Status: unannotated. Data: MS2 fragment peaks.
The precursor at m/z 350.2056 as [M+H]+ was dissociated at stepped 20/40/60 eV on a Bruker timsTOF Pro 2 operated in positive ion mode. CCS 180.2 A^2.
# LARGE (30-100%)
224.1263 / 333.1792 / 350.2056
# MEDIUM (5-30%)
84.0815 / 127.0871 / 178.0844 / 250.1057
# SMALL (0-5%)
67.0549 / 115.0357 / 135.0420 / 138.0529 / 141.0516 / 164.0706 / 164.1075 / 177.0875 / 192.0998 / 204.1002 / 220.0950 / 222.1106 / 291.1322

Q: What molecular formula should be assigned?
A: C16H26F3N3O2
Q: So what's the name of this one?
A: N-(2-amino-1-cyclopropylethyl)-5-(trifluoromethyl)-9-oxa-2-azaspiro[5.5]undecane-2-carboxamide
Q: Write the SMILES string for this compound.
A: NCC(NC(=O)N1CCC(C(F)(F)F)C2(CCOCC2)C1)C1CC1
